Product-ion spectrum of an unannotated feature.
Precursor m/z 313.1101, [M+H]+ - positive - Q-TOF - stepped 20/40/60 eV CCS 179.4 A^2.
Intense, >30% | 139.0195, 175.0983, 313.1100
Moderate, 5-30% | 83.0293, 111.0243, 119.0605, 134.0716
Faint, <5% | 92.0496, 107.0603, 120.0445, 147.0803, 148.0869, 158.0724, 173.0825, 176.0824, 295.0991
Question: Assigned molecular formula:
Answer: C16H13FN4O2
Question: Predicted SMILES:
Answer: Cn1cnc(-c2ccc(NC(=O)c3ccc(O)cc3F)cc2)n1
Question: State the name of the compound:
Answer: 2-fluoro-4-hydroxy-N-[4-(1-methyl-1H-1,2,4-triazol-3-yl)phenyl]benzamide
